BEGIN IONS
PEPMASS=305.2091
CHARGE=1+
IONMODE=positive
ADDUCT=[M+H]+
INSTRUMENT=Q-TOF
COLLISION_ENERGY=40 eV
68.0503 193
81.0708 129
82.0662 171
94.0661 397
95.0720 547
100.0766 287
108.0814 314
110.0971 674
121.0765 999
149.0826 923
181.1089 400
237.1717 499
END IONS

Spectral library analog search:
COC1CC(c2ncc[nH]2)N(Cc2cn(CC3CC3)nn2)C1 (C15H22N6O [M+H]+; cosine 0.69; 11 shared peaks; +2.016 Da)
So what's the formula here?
C15H24N6O
How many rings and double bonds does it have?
7
Groups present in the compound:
methoxy; tertiary amine; pyrrolidine; imidazole
Inferred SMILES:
COC1CC(c2ncc[nH]2)N(Cc2cn(C(C)(C)C)nn2)C1
